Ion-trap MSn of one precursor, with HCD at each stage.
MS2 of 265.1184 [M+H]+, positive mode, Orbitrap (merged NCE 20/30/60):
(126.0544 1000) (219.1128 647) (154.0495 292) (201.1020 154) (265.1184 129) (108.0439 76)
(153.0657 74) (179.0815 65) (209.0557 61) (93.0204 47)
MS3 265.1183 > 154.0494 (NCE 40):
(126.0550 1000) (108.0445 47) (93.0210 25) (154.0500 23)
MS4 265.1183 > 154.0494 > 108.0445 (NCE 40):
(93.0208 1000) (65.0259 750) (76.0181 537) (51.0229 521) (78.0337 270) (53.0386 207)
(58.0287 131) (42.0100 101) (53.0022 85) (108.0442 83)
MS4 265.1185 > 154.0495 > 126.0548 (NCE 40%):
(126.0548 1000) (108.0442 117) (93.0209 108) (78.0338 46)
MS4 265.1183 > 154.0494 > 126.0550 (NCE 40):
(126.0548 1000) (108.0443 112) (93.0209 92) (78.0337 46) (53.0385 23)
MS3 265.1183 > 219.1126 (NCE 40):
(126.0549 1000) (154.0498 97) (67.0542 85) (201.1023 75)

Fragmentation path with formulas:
C13H17N2O4+ -(C6H9NO)-> C7H8NO3+ -(CH2O2)-> C6H6NO+
C13H17N2O4+ -(C6H9NO)-> C7H8NO3+ -(CO)-> C6H8NO2+
C13H17N2O4+ -(C6H9NO)-> C7H8NO3+ -(CO)-> C6H8NO2+
C13H17N2O4+ -(CH2O2)-> C12H15N2O2+
1. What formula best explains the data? C13H16N2O4
2. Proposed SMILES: c1(OC)ccnc(C(=O)NC(CC2CC2)C(=O)O)c1
